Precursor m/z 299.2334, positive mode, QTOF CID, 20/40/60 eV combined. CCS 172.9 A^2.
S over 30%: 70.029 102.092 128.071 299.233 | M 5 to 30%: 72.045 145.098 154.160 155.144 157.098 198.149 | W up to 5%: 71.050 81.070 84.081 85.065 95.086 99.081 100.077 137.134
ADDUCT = [M+H]+
NEUTRAL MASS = 298.2256
FORMULA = C16H30N2O3
PRECURSOR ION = C16H31N2O3+
FRAGMENTS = 145.098 C6H13N2O2+; 128.071 C6H10NO2+; 102.092 C5H12NO+; 72.045 C3H6NO+; 70.029 C3H4NO+
DIAGNOSTIC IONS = 100.077 = methylene-morpholinium
SMILES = CC1COCCN1C(=O)NCC1CCCOC1C(C)(C)C
